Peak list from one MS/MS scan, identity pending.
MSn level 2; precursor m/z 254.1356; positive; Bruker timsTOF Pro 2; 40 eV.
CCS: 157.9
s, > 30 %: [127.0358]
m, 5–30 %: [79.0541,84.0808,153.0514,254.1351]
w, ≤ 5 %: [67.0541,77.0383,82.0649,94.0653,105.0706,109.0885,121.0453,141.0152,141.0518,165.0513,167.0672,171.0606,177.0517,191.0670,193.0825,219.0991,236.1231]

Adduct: [M+H]+
Neutral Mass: 253.1278
Fragments: 153.0514 C9H7F2+; 141.0518 C8H7F2+; 127.0358 C7H5F2+; 94.0653 C6H8N+; 84.0808 C5H10N+; 79.0541 C6H7+; 67.0541 C5H7+
Formula: C14H17F2NO
Smiles: OC1(Cc2ccc(F)cc2F)CC2CCC(C1)N2
